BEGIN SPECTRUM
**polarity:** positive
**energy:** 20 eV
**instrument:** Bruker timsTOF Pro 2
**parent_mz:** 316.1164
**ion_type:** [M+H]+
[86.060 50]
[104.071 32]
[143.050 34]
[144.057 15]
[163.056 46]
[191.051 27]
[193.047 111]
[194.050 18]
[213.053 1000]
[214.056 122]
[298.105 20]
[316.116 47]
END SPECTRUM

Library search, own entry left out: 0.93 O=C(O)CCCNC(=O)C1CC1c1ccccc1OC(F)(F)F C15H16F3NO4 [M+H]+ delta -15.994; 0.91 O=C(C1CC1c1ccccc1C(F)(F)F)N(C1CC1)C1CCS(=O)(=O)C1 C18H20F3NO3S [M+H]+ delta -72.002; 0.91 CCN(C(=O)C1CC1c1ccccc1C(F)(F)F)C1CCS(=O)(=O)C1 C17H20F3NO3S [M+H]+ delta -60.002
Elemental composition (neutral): C15H16F3NO3
Write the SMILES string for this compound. O=C(O)CCCNC(=O)C1CC1c1ccccc1C(F)(F)F
